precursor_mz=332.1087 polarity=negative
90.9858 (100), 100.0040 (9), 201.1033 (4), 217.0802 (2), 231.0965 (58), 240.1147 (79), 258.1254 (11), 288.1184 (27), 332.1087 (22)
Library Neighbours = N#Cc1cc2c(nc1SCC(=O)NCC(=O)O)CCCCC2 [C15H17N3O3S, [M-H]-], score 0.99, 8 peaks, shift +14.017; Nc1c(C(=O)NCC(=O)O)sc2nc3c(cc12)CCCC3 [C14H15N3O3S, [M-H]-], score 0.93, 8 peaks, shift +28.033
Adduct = [M-H]-
Formula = C16H19N3O3S
Neutral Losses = CO2 (carbon dioxide) to 288.1184
Smiles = CCC1CCc2nc(SCC(=O)NCC(=O)O)c(C#N)cc2C1
Instrument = Orbitrap ID-X
Collision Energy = NCE 20
